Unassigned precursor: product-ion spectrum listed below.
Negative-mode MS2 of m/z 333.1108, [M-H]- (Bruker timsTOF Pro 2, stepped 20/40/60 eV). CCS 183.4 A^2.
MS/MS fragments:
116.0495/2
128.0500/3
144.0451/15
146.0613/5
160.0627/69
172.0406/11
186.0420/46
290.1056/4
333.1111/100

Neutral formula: C17H14N6O2. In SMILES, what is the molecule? O=C1CC(C(=O)Nc2nnc(-c3ccccn3)[nH]2)c2ccccc2N1.
